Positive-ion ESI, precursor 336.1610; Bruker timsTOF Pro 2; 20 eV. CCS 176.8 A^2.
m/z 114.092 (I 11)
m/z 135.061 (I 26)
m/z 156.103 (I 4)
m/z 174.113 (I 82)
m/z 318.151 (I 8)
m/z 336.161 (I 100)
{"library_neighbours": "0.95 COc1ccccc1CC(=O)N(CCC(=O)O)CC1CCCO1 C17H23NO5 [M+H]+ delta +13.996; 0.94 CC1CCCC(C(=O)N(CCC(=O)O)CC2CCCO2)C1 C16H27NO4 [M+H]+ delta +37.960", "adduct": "[M+H]+", "candidate_formulas": "C10H24ClF2N5O3 (+0.4 ppm), C18H22FNO4 (+1.3 ppm), C16H24F3NOS (+1.9 ppm), C11H19F6N5 (-2.2 ppm), C12H26N5O2PS (-2.3 ppm); 41 CHNOPSFCl formulas within 10 ppm", "formula": "C18H22FNO4", "precursor_ion": "C18H23FNO4+", "neutral_losses": "H2O (water) to 318.151", "smiles": "O=C(O)CCN(CC1CCCO1)C(=O)C1CCc2cc(F)ccc21"}
